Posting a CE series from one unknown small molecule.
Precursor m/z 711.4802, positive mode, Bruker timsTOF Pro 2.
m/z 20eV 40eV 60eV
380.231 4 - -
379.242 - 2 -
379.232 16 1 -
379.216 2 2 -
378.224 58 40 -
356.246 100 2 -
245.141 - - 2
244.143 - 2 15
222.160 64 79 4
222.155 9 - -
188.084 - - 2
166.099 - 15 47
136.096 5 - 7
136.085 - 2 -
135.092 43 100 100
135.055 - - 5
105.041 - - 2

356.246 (C20H30N5O+) is most intense at low collision energy but is overtaken by 135.092 (C8H11N2+) at high collision energy.
Adduct	[2M+H]+
Fragments	356.246 C20H30N5O+, 244.143 C14H18N3O+, 222.160 C12H20N3O+, 166.099 C8H12N3O+, 135.092 C8H11N2+
Formula	C20H29N5O
Smiles	c1(C2CC2)cc(C(=O)N(C)C2CCCc3c2cnn3C)nn1C(C)(C)C
